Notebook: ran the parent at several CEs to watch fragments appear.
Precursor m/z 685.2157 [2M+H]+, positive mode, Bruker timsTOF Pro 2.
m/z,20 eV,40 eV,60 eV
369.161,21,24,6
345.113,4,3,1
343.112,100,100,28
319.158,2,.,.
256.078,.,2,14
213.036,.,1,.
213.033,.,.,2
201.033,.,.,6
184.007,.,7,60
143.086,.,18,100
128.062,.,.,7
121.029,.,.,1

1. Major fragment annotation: 184.007 C7H6NO3S+, 143.086 C11H11+
2. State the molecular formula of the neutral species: C18H18N2O3S
3. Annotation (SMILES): NS(=O)(=O)c1ccc(C(=O)N2CC3CCC2c2ccccc23)cc1
